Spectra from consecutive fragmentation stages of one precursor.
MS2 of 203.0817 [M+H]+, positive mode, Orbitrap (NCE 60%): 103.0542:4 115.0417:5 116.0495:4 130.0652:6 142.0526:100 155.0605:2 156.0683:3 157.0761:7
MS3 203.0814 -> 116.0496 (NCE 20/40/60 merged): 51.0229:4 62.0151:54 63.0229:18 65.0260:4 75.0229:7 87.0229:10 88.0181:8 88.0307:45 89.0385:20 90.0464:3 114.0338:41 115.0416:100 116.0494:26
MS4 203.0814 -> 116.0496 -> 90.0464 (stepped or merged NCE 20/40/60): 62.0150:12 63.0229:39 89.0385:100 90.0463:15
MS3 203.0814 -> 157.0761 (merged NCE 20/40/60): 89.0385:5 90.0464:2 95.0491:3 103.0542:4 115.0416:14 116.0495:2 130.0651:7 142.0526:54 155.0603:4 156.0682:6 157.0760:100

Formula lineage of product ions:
C11H11N2O2+ -(CH2O2)-> C10H9N2+
Q: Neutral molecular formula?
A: C11H10N2O2
Q: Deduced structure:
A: OC(=O)c1nc(-c2ccccc2)cn1C
